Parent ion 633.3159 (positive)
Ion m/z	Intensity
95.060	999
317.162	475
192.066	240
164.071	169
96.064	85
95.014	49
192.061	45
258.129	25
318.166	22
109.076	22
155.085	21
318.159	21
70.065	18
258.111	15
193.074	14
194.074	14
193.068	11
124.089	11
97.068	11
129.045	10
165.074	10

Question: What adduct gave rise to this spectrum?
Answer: [2M+H]+
Question: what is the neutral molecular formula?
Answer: C16H20N4O3
Question: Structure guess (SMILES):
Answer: O=C(c1ccco1)N1CCCC1C(=O)N(C)Cc1cnn(C)c1
Question: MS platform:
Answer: Bruker timsTOF Pro 2
Question: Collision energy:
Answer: 20/40/60 eV combined
Question: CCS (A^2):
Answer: 242.8
